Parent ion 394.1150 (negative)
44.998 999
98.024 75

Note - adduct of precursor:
[M+HCOO]-
What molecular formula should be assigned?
C18H23NO2S2
Formula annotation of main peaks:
98.024 C4H4NO2-
What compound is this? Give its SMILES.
C1CCCC1(C(=O)NCC(C)(O)Cc1ccsc1)c1cccs1
Substance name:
N-{2-hydroxy-2-[(thiophen-3-yl)methyl]propyl}-1-(thiophen-2-yl)cyclopentane-1-carboxamide
MS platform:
Orbitrap ID-X
Collision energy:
NCE 60%
